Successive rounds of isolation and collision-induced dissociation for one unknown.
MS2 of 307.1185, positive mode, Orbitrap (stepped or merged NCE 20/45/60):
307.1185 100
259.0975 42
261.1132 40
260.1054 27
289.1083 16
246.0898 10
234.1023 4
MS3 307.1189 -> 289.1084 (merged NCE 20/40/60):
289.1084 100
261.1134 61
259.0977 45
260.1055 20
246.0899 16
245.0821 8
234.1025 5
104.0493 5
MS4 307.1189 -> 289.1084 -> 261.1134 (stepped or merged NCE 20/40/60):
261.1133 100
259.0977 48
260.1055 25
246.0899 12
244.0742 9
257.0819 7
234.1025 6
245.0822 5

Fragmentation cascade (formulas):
C17H15N4O2+ -(H2O)-> C17H13N4O+ -(CO)-> C16H13N4+
Question: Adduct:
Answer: [M+H]+
Question: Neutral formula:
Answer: C17H14N4O2
Question: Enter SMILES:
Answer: Cc1ccc(C(=O)O)cc1Nc1nccc(-c2cccnc2)n1
